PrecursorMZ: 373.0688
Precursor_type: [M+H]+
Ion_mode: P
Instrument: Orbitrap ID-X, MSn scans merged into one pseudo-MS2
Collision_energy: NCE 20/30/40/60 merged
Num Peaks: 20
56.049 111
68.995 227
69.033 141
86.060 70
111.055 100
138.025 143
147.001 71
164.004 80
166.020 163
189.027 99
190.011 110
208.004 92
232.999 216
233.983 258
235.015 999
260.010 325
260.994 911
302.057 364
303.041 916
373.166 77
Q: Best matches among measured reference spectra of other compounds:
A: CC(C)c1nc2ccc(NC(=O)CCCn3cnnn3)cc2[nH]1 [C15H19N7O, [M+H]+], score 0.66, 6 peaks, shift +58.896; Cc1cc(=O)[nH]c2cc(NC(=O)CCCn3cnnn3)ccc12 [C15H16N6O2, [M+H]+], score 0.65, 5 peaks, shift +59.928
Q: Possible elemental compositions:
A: C13H11F3N6O2S (-0.3 ppm), C12H18FO10P (-1.7 ppm), C12H15F3N2O6S (+3.3 ppm), C10H12F4N6O3S (-3.4 ppm), C9H15Cl2FN8O3 (-3.5 ppm); 88 CHNOPSFCl formulas within 5 ppm
Q: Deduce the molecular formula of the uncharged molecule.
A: C13H11F3N6O2S
Q: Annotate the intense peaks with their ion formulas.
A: 303.041 C12H10F3N2O2S+, 260.994 C9H4F3N2O2S+, 235.015 C8H6F3N2OS+
Q: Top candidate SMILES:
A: C(F)(F)(F)Oc1ccc2nc(NC(=O)CCCn3cnnn3)sc2c1
